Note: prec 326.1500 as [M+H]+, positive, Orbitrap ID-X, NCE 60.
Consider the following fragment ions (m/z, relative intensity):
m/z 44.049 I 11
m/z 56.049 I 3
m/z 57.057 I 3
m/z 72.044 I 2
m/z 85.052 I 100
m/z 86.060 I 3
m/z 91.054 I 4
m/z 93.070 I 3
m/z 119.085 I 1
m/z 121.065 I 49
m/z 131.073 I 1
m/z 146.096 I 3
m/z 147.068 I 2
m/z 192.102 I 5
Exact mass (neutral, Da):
325.1426
Neutral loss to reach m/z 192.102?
C7H6N2O
Anyone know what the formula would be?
C18H19N3O3
Double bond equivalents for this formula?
11
Translate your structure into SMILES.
Cc1ccccc1OCC(=O)NCCn1cc(-c2ccco2)cn1
